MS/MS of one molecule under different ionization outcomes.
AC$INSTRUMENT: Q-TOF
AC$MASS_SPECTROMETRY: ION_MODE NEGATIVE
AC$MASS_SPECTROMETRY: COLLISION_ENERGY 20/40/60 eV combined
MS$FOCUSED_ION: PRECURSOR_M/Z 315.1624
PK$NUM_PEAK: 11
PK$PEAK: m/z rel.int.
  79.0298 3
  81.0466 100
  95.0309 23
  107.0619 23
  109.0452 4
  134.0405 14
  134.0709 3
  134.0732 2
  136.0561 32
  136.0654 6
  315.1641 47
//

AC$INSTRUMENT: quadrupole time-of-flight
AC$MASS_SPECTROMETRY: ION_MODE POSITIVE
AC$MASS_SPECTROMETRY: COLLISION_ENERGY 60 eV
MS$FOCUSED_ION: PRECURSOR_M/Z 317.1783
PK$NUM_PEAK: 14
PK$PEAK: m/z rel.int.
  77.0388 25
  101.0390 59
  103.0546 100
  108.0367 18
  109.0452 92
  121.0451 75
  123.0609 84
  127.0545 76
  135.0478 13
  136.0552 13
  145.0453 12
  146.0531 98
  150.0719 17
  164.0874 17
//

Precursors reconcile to 316.1697 from 315.1624 as [M-H]-, 316.1710 from 317.1783 as [M+H]+.
1. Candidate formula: C17H21FN4O
2. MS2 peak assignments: from the [M+H]+ precursor, 123.0609 C8H8F+; 121.0451 C8H6F+; 109.0452 C7H6F+; 108.0367 C7H5F+; 77.0388 C6H5+
3. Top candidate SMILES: O=C(NC1CC1)C(NCCn1cc(C)cn1)c1ccc(F)cc1
4. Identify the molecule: N-cyclopropyl-2-(4-fluorophenyl)-2-{[2-(4-methyl-1H-pyrazol-1-yl)ethyl]amino}acetamide
